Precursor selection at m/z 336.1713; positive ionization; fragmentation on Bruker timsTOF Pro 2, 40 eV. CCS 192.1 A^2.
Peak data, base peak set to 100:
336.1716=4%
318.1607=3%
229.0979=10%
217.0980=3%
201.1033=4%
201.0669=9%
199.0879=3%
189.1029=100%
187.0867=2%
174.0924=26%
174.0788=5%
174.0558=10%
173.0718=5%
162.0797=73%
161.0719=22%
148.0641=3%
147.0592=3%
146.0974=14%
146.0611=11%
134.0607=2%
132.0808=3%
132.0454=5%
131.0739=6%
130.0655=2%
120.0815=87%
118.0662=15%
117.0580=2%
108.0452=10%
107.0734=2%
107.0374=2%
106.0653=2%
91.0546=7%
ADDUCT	[M+H]+
FORMULA	C20H21N3O2
SMILES	CCc1nc2cc(NC3CCN(c4ccc(C)cc4)C3=O)ccc2o1
